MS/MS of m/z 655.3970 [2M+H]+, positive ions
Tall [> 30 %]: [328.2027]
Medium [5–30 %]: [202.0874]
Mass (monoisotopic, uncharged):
327.1947
Which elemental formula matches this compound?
C19H25N3O2
Precursor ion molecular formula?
C38H51N6O4+
Fragmentation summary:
328.2027 C19H26N3O2+; 202.0874 C12H12NO2+
Deduced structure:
O=C1CCCN1Cc1ccc(C(=O)N2CCCC3CNCC32)cc1
Instrument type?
Bruker timsTOF Pro 2
Energy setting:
stepped 20/40/60 eV
Collision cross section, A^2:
259.8
